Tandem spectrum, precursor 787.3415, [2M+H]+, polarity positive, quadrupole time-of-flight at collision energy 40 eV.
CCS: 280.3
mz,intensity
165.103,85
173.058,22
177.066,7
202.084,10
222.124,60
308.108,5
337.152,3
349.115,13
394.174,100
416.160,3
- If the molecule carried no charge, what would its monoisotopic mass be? 393.1664
- Which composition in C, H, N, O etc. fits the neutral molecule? C20H22F3N3O2
- Main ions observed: 394.174 C20H23F3N3O2+, 222.124 C11H16N3O2+, 165.103 C9H13N2O+
- What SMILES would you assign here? CCNC(=O)c1cccc(NC(=O)CNC(c2ccc(C)cc2)C(F)(F)F)c1
